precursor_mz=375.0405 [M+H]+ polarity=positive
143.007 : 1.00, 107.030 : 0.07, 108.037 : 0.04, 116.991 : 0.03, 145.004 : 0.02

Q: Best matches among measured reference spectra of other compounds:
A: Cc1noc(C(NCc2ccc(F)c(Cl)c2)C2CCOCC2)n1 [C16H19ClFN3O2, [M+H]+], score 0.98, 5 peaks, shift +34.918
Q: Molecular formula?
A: C15H16ClFN2O2S2
Q: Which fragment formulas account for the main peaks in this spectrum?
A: 143.007 C7H5ClF+, 108.037 C7H5F+, 107.030 C7H4F+
Q: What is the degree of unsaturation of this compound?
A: 8
Q: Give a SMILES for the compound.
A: O=S(=O)(Cc1cc(Cl)ccc1F)N1CCCCC1c1nccs1
Q: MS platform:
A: Bruker timsTOF Pro 2
Q: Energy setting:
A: 60 eV
Q: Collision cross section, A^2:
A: 175.5
